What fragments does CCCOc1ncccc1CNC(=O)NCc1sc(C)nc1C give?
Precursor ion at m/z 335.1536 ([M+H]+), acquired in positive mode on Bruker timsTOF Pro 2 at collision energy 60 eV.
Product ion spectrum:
78.0341 = 11
80.0496 = 47
85.0107 = 39
108.0447 = 100
114.0377 = 20
126.0375 = 76
127.0452 = 93
169.0433 = 56
Ion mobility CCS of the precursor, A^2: 182.1
